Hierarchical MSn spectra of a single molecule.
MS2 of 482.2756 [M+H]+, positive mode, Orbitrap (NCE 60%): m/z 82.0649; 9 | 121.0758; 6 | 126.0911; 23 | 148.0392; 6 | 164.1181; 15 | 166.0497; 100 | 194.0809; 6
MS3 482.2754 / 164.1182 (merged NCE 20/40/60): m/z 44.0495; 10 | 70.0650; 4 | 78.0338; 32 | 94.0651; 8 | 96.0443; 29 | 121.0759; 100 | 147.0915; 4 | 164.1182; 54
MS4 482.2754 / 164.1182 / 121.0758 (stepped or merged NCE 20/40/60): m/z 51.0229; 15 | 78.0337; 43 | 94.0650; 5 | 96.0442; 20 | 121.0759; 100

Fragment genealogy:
C26H36N5O4+, minus C17H22N2O4 gives C9H14N3+, minus C2H5N gives C7H9N2+
1. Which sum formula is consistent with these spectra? C26H35N5O4
2. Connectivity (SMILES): CCOC(=O)c1[nH]c(C)c(C(=O)N2CCC(CC(=O)N3CCN(c4ccccn4)CC3)CC2)c1C
